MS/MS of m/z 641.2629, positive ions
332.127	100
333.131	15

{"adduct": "[2M+Na]+", "formula": "C16H20FNO4", "fragments": "332.127 C16H20FNNaO4+", "instrument": "Bruker timsTOF Pro 2", "collision_energy": "20 eV", "ccs": "232.9"}
